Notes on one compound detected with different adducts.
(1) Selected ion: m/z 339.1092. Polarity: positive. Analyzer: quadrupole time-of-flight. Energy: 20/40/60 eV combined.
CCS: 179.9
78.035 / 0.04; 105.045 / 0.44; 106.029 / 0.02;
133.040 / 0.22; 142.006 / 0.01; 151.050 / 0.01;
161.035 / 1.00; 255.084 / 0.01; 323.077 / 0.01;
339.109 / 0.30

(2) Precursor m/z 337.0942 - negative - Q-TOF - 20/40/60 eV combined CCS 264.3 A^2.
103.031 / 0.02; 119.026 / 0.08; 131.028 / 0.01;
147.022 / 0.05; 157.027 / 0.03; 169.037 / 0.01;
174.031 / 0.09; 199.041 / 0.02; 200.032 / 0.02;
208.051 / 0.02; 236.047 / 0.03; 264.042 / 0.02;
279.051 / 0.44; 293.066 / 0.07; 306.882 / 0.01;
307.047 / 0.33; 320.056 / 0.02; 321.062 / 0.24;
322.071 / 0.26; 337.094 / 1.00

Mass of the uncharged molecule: 338.1019 from 339.1092 as [M+H]+; 338.1015 from 337.0942 as [M-H]-.
{"formula": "C17H14N4O4", "fragments": "from the [M-H]- precursor, 322.071 C16H10N4O4-; 321.062 C16H9N4O4-; 307.047 C15H7N4O4-; 293.066 C15H9N4O3-; 279.051 C14H7N4O3-", "smiles": "[nH]1c(=O)[nH]c2c(-c3nc(-c4ccc(OC)c(OC)c4)no3)cccc12"}
